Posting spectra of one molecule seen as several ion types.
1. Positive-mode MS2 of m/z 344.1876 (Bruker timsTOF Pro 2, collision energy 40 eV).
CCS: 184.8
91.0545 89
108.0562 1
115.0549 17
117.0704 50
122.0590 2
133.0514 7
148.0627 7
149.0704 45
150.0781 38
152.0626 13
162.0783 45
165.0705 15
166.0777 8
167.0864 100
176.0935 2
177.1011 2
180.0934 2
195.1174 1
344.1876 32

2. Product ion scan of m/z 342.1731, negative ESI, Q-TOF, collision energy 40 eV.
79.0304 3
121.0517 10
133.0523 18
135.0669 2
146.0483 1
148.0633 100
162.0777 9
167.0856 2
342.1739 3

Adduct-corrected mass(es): 343.1803 from 344.1876 as [M+H]+; 343.1804 from 342.1731 as [M-H]-.
{"formula": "C21H21N5", "fragments": "from the [M-H]- precursor, 162.0777 C7H8N5-; 148.0633 C6H6N5-; 133.0523 C6H5N4-; 121.0517 C5H5N4-", "smiles": "Cn1ncc2c(NCCC(c3ccccc3)c3ccccc3)ncnc21", "name": "N-(3,3-diphenylpropyl)-1-methyl-1H-pyrazolo[3,4-d]pyrimidin-4-amine"}
